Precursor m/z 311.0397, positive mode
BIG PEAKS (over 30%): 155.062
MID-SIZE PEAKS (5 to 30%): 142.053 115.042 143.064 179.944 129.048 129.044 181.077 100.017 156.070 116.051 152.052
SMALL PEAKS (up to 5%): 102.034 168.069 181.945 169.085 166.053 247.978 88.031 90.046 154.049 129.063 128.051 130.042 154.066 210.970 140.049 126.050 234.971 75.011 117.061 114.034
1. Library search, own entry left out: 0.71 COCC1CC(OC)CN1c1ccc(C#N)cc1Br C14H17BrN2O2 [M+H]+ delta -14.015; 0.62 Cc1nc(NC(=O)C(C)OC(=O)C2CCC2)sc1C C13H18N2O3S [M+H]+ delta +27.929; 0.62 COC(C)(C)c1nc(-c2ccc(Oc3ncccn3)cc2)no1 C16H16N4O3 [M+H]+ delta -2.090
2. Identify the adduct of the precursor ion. [M+H]+
3. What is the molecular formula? C13H15BrN2O2
4. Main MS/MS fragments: 181.077 C12H9N2+, 179.944 C7H3BrN+, 156.070 C10H8N2+, 155.062 C10H7N2+, 142.053 C9H6N2+, 129.044 C8H5N2+, 115.042 C8H5N+, 100.017 C7H2N+
5. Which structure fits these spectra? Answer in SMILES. COC1CC(CO)N(c2ccc(C#N)cc2Br)C1
6. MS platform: Bruker timsTOF Pro 2
7. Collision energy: 60 eV
8. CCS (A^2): 158.8
